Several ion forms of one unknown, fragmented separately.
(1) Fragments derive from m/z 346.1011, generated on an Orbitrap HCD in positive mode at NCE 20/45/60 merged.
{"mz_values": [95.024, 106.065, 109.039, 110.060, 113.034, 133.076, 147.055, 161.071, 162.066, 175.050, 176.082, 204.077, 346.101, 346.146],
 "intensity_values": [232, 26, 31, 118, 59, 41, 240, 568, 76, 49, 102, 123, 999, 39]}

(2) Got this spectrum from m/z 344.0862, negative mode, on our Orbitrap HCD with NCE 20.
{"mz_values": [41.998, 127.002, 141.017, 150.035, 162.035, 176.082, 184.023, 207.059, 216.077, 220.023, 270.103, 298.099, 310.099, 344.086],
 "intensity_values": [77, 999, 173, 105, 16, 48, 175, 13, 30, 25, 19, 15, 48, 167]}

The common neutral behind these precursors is 345.0938 from 346.1011 as [M+H]+; 345.0935 from 344.0862 as [M-H]-.
- Predicted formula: C17H16FN3O2S
- Top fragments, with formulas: from the [M-H]- precursor, 176.082 C9H10N3O-, 141.017 C7H6FS-, 127.002 C6H4FS-, 41.998 CNO-
- SMILES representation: Cn1nccc1-c1ccc(CNC(=O)CSc2ccc(F)cc2)o1
